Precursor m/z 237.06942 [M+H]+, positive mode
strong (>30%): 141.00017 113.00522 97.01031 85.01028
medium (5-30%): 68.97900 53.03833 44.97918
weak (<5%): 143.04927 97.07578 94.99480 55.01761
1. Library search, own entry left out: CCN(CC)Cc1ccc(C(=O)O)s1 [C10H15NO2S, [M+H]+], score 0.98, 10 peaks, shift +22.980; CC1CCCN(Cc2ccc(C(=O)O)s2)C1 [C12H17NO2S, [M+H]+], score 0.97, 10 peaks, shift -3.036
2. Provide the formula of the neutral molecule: C11H12N2O2S
3. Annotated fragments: 141.00017 C6H5O2S+, 113.00522 C5H5OS+, 97.01031 C5H5S+, 85.01028 C4H5S+
4. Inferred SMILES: Cc1cc(C)n(Cc2ccc(C(=O)O)s2)n1
5. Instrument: Orbitrap ID-X
6. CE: NCE 60
